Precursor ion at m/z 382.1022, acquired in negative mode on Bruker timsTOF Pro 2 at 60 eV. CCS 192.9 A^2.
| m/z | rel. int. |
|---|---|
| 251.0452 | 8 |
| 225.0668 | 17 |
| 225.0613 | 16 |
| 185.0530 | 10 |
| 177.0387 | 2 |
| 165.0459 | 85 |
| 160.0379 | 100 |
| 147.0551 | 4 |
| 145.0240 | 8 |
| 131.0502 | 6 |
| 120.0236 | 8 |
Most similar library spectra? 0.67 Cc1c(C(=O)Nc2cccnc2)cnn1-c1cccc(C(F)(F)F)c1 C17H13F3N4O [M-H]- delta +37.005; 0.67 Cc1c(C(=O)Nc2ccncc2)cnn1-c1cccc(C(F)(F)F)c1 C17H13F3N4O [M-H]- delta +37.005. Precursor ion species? [M-H]-. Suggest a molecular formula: C17H16F3N3O4. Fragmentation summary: 251.0452 C14H7N2O3-, 225.0668 C13H9N2O2-, 165.0459 C11H5N2-. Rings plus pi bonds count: 10. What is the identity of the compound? 4-{5-methyl-1-[3-(trifluoromethyl)phenyl]-1H-pyrazole-4-carbonyl}morpholine-3-carboxylic acid. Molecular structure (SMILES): Cc1c(C(=O)N2CCOCC2C(=O)O)cnn1-c1cccc(C(F)(F)F)c1.
